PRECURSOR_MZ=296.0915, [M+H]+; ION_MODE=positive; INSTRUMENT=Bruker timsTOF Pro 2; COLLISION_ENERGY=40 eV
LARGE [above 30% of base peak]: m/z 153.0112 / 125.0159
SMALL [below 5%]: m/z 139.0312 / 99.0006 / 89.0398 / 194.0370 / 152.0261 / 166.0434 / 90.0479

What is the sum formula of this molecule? C12H14ClN5O2
Connectivity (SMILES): COCC(NC(=O)c1ccc(C)c(Cl)c1)c1nnn[nH]1
